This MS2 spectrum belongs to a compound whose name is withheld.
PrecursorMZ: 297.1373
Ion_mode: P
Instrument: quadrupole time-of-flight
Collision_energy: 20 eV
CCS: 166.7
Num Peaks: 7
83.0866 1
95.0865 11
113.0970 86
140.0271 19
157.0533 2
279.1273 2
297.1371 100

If [M+H]+ is correct, the neutral compound is 297.1373 - 1.0073 = 296.1300 Da.
Taking C15H21ClN2O2 from the 29 candidates at 10 ppm (+2.9 ppm error, RDBE 6).
So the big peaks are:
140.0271 C7H7ClN+, loss of C8H15NO2
113.0970 C7H13O+, loss of C8H9ClN2O
95.0865 C7H11+, loss of C8H11ClN2O2
Substructure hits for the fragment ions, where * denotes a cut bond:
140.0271 *C(C)c1ccc(Cl)cn1
113.0970 *C1(CC)CCOCC1
Spectrum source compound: CCC1(C(=O)NC(C)c2ccc(Cl)cn2)CCOCC1, C15H21ClN2O2.
